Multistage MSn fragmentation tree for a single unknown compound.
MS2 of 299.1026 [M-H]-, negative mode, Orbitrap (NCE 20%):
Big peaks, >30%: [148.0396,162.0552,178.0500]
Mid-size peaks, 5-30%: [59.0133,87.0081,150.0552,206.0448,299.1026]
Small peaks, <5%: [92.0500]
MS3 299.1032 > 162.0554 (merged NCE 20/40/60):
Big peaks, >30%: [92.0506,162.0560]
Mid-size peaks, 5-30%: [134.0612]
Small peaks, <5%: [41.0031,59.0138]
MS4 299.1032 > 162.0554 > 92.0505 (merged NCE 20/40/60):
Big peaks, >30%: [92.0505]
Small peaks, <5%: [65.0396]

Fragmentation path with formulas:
C16H15N2O4- -(C7H7NO2)-> C9H8NO2- -(C3H2O2)-> C6H6N-
1. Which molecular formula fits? C16H16N2O4
2. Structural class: Benzenoids / Benzene and substituted derivatives
3. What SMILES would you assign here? O=C(Nc1ccccc1)C(O)C(O)C(=O)Nc1ccccc1
